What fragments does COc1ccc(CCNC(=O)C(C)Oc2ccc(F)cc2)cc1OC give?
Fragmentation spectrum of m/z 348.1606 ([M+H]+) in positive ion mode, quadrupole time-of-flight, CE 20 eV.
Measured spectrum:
139.056/13 C8H8FO+; 150.068/4; 164.084/10; 165.091/100 C10H13O2+; 182.118/5; 191.107/11; 208.134/19 C12H18NO2+; 236.128/3 C13H18NO3+;
348.161/26 C19H23FNO4+
CCS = 183.4
